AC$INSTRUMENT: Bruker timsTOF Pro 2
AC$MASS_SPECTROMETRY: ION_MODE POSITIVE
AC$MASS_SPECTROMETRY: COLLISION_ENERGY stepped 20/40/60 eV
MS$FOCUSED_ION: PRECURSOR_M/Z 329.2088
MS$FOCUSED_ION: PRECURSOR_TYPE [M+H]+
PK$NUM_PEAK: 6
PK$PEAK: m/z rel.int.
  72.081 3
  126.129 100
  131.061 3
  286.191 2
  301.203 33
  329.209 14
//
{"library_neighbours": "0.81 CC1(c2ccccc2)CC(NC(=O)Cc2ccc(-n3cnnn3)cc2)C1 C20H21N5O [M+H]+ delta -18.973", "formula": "C17H24N6O", "fragments": "126.129 C8H16N+", "smiles": "CC(C(=O)NCc1ccc(-c2nnn[nH]2)cc1)N1CCCCCC1"}
